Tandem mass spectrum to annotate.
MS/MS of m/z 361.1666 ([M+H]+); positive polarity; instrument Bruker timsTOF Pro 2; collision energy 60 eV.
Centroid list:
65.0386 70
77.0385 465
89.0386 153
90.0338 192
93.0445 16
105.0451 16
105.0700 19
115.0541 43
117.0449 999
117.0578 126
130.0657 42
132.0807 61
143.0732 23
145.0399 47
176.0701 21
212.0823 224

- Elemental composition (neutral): C21H20N4O2
- Which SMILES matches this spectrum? O=C(c1nc(C2CC2)n(-c2ccccc2)n1)N1CC(CO)c2ccccc21
